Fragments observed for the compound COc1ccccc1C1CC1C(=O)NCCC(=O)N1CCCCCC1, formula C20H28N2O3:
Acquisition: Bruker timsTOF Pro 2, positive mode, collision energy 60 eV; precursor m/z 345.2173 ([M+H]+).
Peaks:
strong (>30%): 91.055 [C7H7+] 115.055 [C9H7+] 131.050 [C9H7O+] 132.058 [C9H8O+] 160.053 [C10H8O2+]
medium (5-30%): 100.113 [C6H14N+] 117.071 [C9H9+] 127.055 [C10H7+] 128.062 [C10H8+] 144.058 [C10H8O+] 147.081 [C10H11O+] 154.124 [C9H16NO+]
